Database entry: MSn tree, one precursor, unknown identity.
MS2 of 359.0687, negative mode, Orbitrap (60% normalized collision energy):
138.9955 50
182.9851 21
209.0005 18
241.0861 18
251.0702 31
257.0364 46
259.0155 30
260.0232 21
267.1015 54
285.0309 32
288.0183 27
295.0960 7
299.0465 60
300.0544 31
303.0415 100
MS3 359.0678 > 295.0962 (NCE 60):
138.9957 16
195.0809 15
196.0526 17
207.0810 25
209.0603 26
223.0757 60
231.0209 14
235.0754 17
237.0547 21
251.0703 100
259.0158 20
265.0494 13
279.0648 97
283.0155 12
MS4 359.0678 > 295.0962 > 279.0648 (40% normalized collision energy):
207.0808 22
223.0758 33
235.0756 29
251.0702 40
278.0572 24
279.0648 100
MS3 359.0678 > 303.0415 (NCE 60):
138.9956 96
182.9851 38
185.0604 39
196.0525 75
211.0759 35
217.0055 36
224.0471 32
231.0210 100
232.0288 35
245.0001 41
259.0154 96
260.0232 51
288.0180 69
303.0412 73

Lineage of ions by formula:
C19H16ClO5- -(CHClO)-> C18H15O4- -(CH4)-> C17H11O4-
C19H16ClO5- -(C3H4O)-> C16H12ClO4-
ADDUCT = [M-H]-
FORMULA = C19H17ClO5
CLASS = Depsides and depsidones
SMILES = CC=C(C)c1cc(O)c(C)c2c1Oc1cc(O)c(Cl)c(C)c1C(=O)O2
NAME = 2-Chlorounguinol
REPORTED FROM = Aspergillus unguis
